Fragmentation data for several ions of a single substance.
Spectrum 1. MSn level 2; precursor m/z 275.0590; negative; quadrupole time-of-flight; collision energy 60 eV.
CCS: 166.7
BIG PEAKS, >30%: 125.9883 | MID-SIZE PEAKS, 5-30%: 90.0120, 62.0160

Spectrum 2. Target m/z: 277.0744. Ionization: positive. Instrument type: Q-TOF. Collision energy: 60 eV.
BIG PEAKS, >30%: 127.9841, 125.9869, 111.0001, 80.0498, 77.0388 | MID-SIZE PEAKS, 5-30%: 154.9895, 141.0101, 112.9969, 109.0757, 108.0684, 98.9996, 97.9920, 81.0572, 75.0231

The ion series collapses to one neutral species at 276.0663 from 275.0590 as [M-H]-, 276.0671 from 277.0744 as [M+H]+.
Which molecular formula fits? C14H13ClN2O2. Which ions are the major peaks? from the [M+H]+ precursor, 125.9869 C6H3ClO+; 111.0001 C6H4Cl+; 108.0684 C6H8N2+; 80.0498 C5H6N+; 77.0388 C6H5+. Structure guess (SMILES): COc1cc(Cl)cc(C(=O)Nc2cncc(C)c2)c1.
